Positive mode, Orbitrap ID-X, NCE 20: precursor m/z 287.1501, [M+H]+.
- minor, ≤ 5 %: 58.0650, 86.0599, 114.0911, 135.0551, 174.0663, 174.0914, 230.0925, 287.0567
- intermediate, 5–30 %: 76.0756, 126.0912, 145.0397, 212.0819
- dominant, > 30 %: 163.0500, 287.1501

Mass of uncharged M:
286.1430
Which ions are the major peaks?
212.0819 C12H10N3O+, 145.0397 C8H5N2O+, 135.0551 C7H7N2O+, 126.0912 C7H12NO+, 76.0756 C3H10NO+
Fragment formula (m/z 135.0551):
C7H7N2O+
Name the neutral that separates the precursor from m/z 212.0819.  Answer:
C3H9NO
Deduce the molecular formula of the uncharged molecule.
C15H18N4O2
Structure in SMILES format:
CN1CCOC2CN(C(=O)c3ccc4cc[nH]c4n3)CC21
